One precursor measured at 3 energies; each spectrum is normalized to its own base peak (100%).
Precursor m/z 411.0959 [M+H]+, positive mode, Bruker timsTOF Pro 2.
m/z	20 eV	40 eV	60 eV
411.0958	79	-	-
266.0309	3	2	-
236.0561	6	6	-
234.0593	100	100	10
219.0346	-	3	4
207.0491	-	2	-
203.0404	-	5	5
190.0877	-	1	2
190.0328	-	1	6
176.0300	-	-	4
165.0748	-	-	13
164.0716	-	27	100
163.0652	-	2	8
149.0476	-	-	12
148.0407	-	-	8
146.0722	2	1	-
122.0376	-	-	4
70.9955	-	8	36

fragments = 234.0593 C12H12NO2S+
formula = C20H18N4O2S2
smiles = COc1ccc(-c2nc(CSc3ncn(-c4ccccc4)n3)cs2)cc1OC
